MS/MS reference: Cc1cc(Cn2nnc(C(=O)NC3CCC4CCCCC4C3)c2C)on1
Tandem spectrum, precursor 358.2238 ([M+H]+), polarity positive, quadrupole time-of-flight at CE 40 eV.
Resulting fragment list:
strong (>30%): 96.045 [C5H6NO+] 205.073 [C9H9N4O2+] 137.071 81.070 [C6H9+] 95.086 [C7H11+]
medium (5-30%): 149.072 222.100 [C9H12N5O2+] 137.133 [C10H17+]
Collision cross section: 197.7
